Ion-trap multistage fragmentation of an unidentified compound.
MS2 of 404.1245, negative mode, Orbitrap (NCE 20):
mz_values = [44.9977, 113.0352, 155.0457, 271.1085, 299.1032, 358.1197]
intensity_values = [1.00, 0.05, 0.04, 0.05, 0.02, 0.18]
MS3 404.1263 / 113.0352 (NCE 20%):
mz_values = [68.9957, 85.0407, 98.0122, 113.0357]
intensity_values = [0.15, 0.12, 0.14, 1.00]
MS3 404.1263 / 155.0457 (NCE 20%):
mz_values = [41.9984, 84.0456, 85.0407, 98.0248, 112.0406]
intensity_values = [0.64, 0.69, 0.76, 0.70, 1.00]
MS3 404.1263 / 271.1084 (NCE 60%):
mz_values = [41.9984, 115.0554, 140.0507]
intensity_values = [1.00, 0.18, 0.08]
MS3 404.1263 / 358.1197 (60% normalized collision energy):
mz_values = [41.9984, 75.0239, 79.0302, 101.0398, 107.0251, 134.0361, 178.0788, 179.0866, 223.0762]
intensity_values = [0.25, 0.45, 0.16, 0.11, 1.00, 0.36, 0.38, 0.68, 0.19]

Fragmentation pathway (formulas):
C22H18N3O5-, minus CH2O2 gives C21H16N3O3-
- which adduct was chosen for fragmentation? [M+HCOO]-
- Formula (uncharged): C21H17N3O3
- Inferred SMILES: O=C(NCc1ncccn1)c1ccc2c(c1)CC(c1ccccc1)OC2=O
- What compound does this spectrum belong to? 1-oxo-3-phenyl-N-[(pyrimidin-2-yl)methyl]-3,4-dihydro-1H-2-benzopyran-6-carboxamide
